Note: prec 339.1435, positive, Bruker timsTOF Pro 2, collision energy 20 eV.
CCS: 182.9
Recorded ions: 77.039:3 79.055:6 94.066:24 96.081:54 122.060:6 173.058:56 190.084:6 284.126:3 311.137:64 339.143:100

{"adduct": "[M+H]+", "neutral_mass": "338.1354", "candidate_formulas": "C17H22O7 (-1.0 ppm), C16H17F3N4O (+2.3 ppm), C8H21F3N6O3S (+4.2 ppm), C10H19F5N4O3 (-4.5 ppm), C16H23ClN4S (+9.0 ppm); 56 CHNOPSFCl formulas within 10 ppm", "formula": "C16H17F3N4O", "fragments": "190.084 C9H11F3N+, 173.058 C9H8F3+", "smiles": "Cc1cccc(C(NC(=O)C2CCc3[nH]nnc3C2)C(F)(F)F)c1"}
